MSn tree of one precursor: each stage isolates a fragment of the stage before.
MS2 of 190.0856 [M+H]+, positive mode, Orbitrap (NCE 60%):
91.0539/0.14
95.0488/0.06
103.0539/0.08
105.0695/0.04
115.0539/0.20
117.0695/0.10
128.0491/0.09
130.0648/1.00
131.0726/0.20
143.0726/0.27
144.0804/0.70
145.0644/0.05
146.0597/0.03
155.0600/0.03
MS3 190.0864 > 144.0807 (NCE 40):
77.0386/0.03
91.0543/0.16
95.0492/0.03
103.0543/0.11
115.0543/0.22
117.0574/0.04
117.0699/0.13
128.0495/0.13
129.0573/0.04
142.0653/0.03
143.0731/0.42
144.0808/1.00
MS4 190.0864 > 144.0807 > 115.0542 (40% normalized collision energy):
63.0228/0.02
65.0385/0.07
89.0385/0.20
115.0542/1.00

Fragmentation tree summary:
C11H12NO2+ -(CH2O2)-> C10H10N+ -(CH3N)-> C9H7+
FORMULA	C11H11NO2
SMILES	Cc1cc2ccccc2n1CC(=O)O
